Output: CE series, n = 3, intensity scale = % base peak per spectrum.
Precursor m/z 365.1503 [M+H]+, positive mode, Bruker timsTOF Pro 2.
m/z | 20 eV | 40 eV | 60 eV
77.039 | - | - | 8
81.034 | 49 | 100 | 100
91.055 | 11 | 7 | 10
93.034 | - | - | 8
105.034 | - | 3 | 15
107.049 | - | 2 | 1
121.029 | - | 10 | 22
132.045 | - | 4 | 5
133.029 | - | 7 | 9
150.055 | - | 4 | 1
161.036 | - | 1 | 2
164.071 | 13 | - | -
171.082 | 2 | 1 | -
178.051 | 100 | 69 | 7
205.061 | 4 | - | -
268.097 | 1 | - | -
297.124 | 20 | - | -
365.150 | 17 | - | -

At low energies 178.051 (C9H8NO3+) dominates the spectrum; 81.034 (C5H5O+) does so at high energies.
Major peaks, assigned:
297.124 C17H17N2O3+, 178.051 C9H8NO3+, 121.029 C7H5O2+, 105.034 C7H5O+, 91.055 C7H7+, 81.034 C5H5O+
Formula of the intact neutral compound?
C21H20N2O4
Give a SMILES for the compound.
NC(=O)COc1cccc(C(=O)N(Cc2ccccc2)Cc2ccco2)c1
Proposed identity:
N-benzyl-3-(carbamoylmethoxy)-N-[(furan-2-yl)methyl]benzamide
